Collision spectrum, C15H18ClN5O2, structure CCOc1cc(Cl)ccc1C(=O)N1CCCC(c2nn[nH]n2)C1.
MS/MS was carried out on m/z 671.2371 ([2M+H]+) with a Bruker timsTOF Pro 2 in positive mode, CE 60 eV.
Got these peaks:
#1 m/z=154.9901, I=14
#2 m/z=155.0271, I=40
#3 m/z=165.0110, I=4
#4 m/z=183.0215, I=100
